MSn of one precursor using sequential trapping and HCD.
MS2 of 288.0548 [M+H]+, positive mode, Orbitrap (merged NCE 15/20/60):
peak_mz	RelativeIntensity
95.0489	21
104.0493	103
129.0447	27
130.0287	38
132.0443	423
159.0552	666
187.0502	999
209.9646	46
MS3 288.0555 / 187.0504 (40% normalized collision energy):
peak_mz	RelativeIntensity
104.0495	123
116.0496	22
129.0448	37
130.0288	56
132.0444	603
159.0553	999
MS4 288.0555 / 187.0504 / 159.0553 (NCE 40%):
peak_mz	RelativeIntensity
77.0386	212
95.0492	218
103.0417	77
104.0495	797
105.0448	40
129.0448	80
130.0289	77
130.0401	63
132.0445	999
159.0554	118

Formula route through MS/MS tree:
C12H10N5O2S+, minus C2H3N3S gives C10H7N2O2+, minus CO gives C9H7N2O+
{"formula": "C12H9N5O2S", "smiles": "O=C(Cn1ncc2ccccc2c1=O)Nc1nncs1"}
